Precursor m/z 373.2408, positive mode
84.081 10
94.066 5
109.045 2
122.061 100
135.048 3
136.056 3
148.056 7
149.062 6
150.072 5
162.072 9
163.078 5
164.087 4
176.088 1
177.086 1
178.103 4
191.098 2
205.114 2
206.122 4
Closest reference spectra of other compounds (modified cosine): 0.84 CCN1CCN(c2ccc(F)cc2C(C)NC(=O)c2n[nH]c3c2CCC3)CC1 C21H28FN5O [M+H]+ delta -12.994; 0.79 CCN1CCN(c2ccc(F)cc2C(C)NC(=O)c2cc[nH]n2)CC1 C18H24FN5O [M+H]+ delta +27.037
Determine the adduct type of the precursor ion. [M+H]+
Monoisotopic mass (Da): 372.2325
Possible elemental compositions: C21H29FN4O (+2.6 ppm), C15H31F3N4O3 (-3.5 ppm), C21H34F2OS (+9.9 ppm); 36 CHNOPSFCl formulas within 10 ppm
Which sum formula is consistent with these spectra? C21H29FN4O
Groups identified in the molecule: amide, tertiary amine, aniline nitrogen, benzene ring, piperazine, aryl fluoride
Predicted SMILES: CCN1CCN(c2ccc(F)cc2C(C)NC(=O)c2ccn(C)c2C)CC1
Which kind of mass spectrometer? Bruker timsTOF Pro 2
Energy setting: 60 eV
CCS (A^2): 190.7
